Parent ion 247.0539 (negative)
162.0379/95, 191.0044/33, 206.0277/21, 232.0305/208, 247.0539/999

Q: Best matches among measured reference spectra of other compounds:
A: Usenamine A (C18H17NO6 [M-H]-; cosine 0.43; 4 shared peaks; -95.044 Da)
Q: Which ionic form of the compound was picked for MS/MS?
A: [M-H]-
Q: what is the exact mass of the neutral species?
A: 248.0619
Q: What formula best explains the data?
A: C12H12N2O2S
Q: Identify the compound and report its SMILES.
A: CSc1ccc(C(=O)c2[nH]c(=O)[nH]c2C)cc1
Q: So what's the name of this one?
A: Enoximone
Q: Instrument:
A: Orbitrap ID-X
Q: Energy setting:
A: NCE 20%
